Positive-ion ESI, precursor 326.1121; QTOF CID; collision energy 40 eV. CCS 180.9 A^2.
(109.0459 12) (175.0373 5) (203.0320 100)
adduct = [M+H]+
formula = C15H14F3N3O2
fragments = 203.0320 C9H6F3O2+, 175.0373 C8H6F3O+
smiles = Cc1cc(C(=O)N2CCCc3n[nH]cc32)ccc1OC(F)(F)F
